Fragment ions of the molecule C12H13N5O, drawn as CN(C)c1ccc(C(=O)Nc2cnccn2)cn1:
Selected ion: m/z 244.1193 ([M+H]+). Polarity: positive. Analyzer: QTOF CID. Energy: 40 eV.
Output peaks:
[149.072,100%][C8H9N2O+]  [135.056,74%][C7H7N2O+]  [121.077,59%][C7H9N2+]  [94.065,44%]  [80.050,30%][C5H6N+]  [123.092,25%][C7H11N2+]  [108.068,20%][C6H8N2+]  [199.062,17%][C10H7N4O+]
